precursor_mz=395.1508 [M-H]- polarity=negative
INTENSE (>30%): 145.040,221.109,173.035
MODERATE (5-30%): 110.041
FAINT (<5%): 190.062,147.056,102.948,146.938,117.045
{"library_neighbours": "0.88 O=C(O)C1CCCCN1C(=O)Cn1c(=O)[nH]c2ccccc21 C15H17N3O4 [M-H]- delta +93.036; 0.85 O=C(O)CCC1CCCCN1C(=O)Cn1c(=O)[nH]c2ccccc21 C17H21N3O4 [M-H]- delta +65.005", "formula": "C21H21FN4O3", "precursor_ion": "C21H20FN4O3-", "fragments": "221.109 C12H14FN2O-; 190.062 C9H8N3O2-; 173.035 C9H5N2O2-; 145.040 C8H5N2O-; 110.041 C6H5FN-", "smiles": "O=C(Nc1cccc(F)c1)C1CCN(C(=O)Cn2c(=O)[nH]c3ccccc32)CC1", "instrument": "Orbitrap ID-X", "collision_energy": "NCE 45"}
